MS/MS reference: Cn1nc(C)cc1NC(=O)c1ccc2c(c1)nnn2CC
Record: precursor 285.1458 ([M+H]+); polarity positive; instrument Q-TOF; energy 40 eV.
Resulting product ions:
90.034 [11]
91.054 [13]
113.071 [2]
117.058 [13]
118.029 [100]
118.065 [2]
138.067 [2] <C6H8N3O+>
146.061 [21]
174.067 [12] <C9H8N3O+>
CCS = 174.2
